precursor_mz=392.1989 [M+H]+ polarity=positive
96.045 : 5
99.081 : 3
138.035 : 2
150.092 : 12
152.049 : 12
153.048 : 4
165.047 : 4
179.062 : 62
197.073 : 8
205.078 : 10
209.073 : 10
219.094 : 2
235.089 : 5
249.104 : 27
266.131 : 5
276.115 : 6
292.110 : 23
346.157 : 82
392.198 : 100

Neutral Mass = 391.1907
Formula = C20H26FN3O4
Fragments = 346.157 C18H21FN3O3+; 249.104 C13H14FN2O2+; 179.062 C9H8FN2O+
Smiles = c1cc(F)c2nc(N3CCOC(C)(CNC(=O)C(OCC)C4CC4)C3)oc2c1
Name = 2-cyclopropyl-2-ethoxy-N-{[4-(4-fluoro-1,3-benzoxazol-2-yl)-2-methylmorpholin-2-yl]methyl}acetamide
Instrument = Bruker timsTOF Pro 2
Collision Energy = 20/40/60 eV combined
Ccs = 190.6
